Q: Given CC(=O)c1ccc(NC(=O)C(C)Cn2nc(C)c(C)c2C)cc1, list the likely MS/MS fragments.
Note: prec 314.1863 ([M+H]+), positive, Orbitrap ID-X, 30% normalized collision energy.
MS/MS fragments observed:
mass	179.1177	69.0333	204.1017	111.0915	162.0912	123.0915	186.0911
abundance	100	25	15	9	7	4	3
assignment	C10H15N2O+	C4H5O+	C12H14NO2+	C6H11N2+	C10H12NO+	C7H11N2+	C12H12NO+
